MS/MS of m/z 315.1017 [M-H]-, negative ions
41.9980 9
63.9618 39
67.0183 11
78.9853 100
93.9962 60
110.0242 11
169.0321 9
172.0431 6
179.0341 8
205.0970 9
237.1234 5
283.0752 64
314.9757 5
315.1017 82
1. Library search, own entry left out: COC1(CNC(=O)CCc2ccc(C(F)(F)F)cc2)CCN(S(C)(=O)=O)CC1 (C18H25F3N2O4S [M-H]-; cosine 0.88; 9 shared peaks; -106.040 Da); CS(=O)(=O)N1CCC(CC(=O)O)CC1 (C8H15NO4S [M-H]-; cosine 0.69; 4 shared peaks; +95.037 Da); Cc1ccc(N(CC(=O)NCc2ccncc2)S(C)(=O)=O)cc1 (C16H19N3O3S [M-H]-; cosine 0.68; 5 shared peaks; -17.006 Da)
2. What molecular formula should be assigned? C13H20N2O5S
3. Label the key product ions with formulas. 283.0752 C12H15N2O4S-, 205.0970 C11H13N2O2-, 110.0242 C5H4NO2-, 93.9962 CH4NO2S-, 78.9853 CH3O2S-, 67.0183 C4H3O-, 63.9618 O2S-, 41.9980 CNO-
4. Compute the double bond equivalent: 5
5. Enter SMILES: O=C(NCC1(OC)CCN(S(C)(=O)=O)CC1)c1ccoc1
6. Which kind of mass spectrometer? Orbitrap ID-X
7. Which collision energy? NCE 20/30/60 merged
